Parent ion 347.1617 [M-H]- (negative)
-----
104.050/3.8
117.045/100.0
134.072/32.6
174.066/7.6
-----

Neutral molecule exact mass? 348.1699
Formulas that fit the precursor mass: C9H26FN6O5P (+1.0 ppm), C19H20N6O (-2.5 ppm), C14H28F3O4P (+3.6 ppm); 27 CHNOPSFCl formulas within 5 ppm
Suggest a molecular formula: C19H20N6O
Groups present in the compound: amide; benzene ring; pyrazole
Structure, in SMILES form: CN(C(=O)c1n[nH]c2ccccc12)C1CN(c2cc3c(nn2)CCC3)C1
Which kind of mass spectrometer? Orbitrap ID-X
Energy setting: NCE 60%
